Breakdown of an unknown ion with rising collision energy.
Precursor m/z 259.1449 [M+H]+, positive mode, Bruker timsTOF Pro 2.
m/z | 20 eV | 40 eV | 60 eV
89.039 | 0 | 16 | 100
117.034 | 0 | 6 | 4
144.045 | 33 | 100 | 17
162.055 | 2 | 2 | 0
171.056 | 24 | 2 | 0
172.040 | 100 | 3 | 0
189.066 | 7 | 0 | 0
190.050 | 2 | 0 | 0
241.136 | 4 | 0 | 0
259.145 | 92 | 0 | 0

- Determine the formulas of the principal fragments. 172.040 C10H6NO2+; 171.056 C10H7N2O+; 144.045 C9H6NO+
- Predicted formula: C15H18N2O2
- Structure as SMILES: N(CC(C)(C)C)C(=O)c1cc2ccccc2c(=O)[nH]1
- Substance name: N-(2,2-dimethylpropyl)-1-oxo-1,2-dihydroisoquinoline-3-carboxamide
